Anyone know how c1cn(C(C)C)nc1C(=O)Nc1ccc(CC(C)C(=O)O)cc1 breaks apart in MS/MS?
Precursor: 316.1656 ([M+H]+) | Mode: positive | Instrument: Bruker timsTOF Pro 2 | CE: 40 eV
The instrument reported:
95.0244 100 C4H3N2O+
137.0714 41 C7H9N2O+
106.0656 7 C7H8N+
CCS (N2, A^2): 183.4
